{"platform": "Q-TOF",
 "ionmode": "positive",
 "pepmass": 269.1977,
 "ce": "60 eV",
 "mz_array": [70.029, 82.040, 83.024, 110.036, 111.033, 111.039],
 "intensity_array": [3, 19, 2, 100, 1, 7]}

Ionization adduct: [M+H]+
How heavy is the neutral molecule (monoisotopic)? 268.1899
What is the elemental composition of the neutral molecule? C13H24N4O2
Parent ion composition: C13H25N4O2+
Assign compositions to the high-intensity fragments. 110.036 C4H4N3O+, 82.040 C3H4N3+
Q: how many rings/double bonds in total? 4
Top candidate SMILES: CC(C)Cn1cc(NC(=O)N(CCO)C(C)C)cn1
